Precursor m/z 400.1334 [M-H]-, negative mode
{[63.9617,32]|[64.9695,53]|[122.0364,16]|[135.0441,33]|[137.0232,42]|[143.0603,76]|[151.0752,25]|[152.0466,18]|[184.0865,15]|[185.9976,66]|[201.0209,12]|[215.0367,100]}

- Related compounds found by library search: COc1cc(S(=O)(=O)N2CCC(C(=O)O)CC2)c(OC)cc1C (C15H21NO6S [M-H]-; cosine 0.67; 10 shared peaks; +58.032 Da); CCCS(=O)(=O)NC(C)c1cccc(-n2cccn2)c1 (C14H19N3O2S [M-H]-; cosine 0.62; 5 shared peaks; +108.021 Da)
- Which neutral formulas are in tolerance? C20H23N3O4S (-0.6 ppm), C16H27F3NO3PS (+1.3 ppm), C15H24ClN7O2S (+1.5 ppm), C22H24ClNO4 (+3.2 ppm), C11H23F4N3O8 (-3.6 ppm); 72 CHNOPSFCl formulas within 5 ppm
- Write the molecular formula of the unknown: C20H23N3O4S
- Enter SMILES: COc1cc(S(=O)(=O)NC(C)c2ccc(-n3ccnc3)cc2)c(OC)cc1C
- Instrument: Orbitrap ID-X
- Collision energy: NCE 45%
